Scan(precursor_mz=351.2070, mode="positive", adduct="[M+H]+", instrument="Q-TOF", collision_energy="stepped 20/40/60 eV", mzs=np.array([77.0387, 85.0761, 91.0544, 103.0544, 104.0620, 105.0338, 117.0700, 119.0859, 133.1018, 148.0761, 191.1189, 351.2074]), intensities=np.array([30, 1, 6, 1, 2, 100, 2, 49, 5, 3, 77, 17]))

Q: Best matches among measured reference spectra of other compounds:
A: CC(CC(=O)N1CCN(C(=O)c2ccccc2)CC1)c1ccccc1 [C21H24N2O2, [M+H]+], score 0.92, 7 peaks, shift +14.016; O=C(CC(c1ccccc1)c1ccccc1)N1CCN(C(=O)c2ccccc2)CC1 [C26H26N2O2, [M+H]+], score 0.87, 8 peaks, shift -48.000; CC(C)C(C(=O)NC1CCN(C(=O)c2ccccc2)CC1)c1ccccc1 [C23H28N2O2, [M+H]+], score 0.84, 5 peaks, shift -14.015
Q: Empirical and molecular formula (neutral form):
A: C22H26N2O2
Q: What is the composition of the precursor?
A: C22H27N2O2+
Q: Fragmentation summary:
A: 191.1189 C11H15N2O+, 119.0859 C9H11+, 105.0338 C7H5O+
Q: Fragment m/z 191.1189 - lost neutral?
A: C11H12O
Q: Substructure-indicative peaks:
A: 105.0338 = benzoyl, 91.0544 = benzyl/tropylium, 77.0387 = phenyl
Q: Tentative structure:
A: Cc1ccc(CCC(=O)N2CCN(C(=O)c3ccccc3)CC2)c(C)c1
